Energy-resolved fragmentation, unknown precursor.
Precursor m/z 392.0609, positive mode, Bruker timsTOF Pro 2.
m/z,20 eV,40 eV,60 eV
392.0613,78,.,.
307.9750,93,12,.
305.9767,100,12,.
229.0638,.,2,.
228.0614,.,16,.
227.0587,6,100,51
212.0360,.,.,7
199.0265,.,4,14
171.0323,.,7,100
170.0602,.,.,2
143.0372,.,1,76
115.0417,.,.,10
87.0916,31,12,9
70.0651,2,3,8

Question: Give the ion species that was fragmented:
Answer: [M+H]+
Question: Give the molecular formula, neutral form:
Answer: C17H18BrN3O3
Question: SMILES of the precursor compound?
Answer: NC1CCN(C(=O)c2c[nH]cc2-c2cc(Br)c3c(c2)OCCO3)C1
